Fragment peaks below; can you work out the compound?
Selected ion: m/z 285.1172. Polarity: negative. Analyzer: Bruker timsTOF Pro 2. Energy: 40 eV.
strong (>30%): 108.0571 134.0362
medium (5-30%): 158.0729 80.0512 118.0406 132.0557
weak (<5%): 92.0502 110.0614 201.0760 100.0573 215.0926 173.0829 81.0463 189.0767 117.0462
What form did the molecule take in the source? [M-H]-. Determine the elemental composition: C12H16F2N4O2. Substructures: urea; morpholine. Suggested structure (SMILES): C1OCCN(C(=O)Nc2ccnnc2C)C1CC(F)F.
